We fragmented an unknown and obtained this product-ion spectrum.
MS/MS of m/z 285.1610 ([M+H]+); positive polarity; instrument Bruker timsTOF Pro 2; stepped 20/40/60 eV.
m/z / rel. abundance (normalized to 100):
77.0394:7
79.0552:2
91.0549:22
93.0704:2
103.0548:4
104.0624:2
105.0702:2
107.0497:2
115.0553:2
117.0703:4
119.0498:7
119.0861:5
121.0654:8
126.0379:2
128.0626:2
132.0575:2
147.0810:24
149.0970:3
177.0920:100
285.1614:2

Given [M+H]+, one obtains M = 285.1610 - 1.0073 = 284.1537 Da.
25 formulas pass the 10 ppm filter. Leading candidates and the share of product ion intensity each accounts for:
C14H21FN2O3 +0.4 ppm, 93%
C15H25O3P -1.4 ppm, 93%
C17H20N2O2 +4.4 ppm, 94%
C14H24N2O2S -7.5 ppm, 94%
Candidate C17H20N2O2 preferred (+4.4 ppm, RDBE 9); candidates such as C14H24N2O2S achieve the same coverage only with more heteroatom kinds.
Peak-by-peak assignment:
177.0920 C11H13O2+, loss of C6H8N2
147.0810 C10H11O+, loss of C7H10N2O
121.0654 C8H9O+, loss of C9H12N2O
119.0861 C9H11+, loss of C8H10N2O2
119.0498 C8H7O+, loss of C9H14N2O
117.0703 C9H9+, loss of C8H12N2O2
103.0548 C8H7+, loss of C9H14N2O2
91.0549 C7H7+, loss of C10H14N2O2; benzyl/tropylium
77.0394 C6H5+, loss of C11H16N2O2; phenyl
ID: COc1cc2c(cc1CNCc1ccncc1)OC(C)C2  FORMULA: C17H20N2O2
Remember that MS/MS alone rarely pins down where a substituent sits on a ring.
